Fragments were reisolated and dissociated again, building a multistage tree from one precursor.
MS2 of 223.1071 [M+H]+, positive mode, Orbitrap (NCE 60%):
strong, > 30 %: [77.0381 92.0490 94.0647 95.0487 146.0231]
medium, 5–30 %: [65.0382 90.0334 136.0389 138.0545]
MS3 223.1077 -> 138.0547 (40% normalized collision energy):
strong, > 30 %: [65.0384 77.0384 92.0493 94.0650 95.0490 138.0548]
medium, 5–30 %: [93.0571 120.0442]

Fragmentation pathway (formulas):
C11H15N2O3+ -(C4H7NO)-> C7H8NO2+
1. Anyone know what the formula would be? C11H14N2O3
2. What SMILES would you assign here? CC(C)NC(=O)Nc1cccc(C(=O)O)c1
